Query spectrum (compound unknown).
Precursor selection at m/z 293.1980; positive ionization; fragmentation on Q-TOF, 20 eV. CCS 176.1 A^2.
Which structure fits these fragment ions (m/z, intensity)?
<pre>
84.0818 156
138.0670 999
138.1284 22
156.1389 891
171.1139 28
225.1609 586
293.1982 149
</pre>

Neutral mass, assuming [M+H]+: 293.1980 - 1.0073 = 292.1907 Da.
Accurate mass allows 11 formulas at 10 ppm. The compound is C15H24N4O2 (+2.7 ppm, 6 rings plus double bonds).
Breaking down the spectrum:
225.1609 C12H21N2O2+, loss of C3H4N2
156.1389 C9H18NO+, loss of C6H7N3O
138.0670 C6H8N3O+, loss of C9H17NO
84.0818 C5H10N+, loss of C10H15N3O2; tetrahydropyridinium (piperidine type)
Pretty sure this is O=C(NCCn1cccn1)N1CCC(OCC2CC2)CC1 - formula checks out as C15H24N4O2.
